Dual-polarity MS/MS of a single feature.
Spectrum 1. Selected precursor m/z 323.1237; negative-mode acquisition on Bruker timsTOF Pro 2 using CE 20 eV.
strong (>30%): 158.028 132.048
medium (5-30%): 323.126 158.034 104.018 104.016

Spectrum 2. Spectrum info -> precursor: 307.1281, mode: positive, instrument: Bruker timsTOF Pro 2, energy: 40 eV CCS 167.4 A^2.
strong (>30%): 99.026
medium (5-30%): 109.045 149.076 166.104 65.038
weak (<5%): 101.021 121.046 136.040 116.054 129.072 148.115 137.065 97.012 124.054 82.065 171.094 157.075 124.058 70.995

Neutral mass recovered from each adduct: 324.1310 from 323.1237 as [M-H]-, 324.1314 from 307.1281 as [M+H-H2O]+.
FORMULA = C16H21FN2O2S
FRAGMENTS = from the [M+H-H2O]+ precursor, 166.104 C10H13FN+, 149.076 C10H10F+, 109.045 C7H6F+, 99.026 C5H7S+, 65.038 C5H5+
SMILES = O=C(NCC1(O)CCSC1)NCC1(c2ccccc2F)CC1
